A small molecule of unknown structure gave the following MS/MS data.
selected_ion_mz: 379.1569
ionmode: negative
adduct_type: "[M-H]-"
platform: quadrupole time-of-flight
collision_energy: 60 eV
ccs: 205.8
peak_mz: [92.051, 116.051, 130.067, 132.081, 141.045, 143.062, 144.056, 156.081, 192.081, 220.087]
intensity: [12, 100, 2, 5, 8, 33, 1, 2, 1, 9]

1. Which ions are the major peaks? 220.087 C14H10N3-; 143.062 C9H7N2-; 141.045 C9H5N2-; 116.051 C8H6N-; 92.051 C6H6N-
2. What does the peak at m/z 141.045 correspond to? C9H5N2-
3. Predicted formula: C24H20N4O
4. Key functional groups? amide; benzene ring; pyridine; pyrazole
5. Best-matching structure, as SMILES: O=C(Nc1ccc2c(c1)CCC2)c1cn(-c2ccccc2)nc1-c1cccnc1
